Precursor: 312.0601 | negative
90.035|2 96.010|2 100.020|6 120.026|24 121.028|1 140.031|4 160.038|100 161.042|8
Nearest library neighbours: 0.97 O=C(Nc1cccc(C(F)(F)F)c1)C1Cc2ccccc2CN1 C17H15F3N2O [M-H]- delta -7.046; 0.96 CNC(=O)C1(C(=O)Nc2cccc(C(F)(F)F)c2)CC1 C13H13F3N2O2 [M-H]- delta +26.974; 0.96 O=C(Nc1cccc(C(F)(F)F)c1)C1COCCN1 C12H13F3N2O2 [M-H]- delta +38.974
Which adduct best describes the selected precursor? [M-H]-
Enter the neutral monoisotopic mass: 313.0674
Write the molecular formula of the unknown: C13H10F3N3O3
Interpreted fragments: 160.038 C7H5F3N-, 140.031 C7H4F2N-, 120.026 C7H3FN-, 100.020 C7H2N-
Double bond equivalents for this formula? 9
Which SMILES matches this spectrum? O=C(Cn1[nH]c(=O)ccc1=O)Nc1cccc(C(F)(F)F)c1
Which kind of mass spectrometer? Bruker timsTOF Pro 2
Collision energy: 60 eV
CCS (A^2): 165.9
